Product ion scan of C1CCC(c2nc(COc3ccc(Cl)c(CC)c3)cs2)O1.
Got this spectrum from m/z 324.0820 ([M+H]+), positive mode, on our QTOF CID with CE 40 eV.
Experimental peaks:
71.0499 100
150.0376 13
168.0482 20
CCS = 175.8
